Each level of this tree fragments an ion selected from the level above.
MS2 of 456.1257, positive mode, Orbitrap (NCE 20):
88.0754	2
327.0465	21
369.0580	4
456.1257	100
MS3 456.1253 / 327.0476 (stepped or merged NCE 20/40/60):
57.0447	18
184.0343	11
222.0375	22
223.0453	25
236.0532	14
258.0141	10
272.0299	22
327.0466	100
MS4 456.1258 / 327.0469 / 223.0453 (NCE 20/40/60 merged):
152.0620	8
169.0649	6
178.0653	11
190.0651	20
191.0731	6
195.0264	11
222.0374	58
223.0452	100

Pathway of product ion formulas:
C22H23ClN5O2S+, minus C6H11NO2 gives C16H12ClN4S+, minus C2H3ClN3 gives C14H9NS+
- Identify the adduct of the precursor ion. [M+H]+
- What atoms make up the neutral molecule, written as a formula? C22H22ClN5O2S
- Proposed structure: Cc1nnc2n1-c1sc(CCC(=O)N3CCOCC3)cc1C(c1ccccc1Cl)=NC2
- Record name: Apafant
